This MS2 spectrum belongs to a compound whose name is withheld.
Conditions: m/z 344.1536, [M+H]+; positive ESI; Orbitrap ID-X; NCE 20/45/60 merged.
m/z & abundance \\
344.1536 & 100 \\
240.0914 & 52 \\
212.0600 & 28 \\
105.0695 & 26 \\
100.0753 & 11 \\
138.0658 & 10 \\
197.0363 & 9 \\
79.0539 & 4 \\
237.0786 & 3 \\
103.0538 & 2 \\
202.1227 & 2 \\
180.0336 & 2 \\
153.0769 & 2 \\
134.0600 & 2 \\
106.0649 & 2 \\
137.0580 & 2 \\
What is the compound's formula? C17H21N5OS
Suggested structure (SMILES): c1(OC)nn(C)cc1-c1nnc(SCCc2ccccc2)n1CC
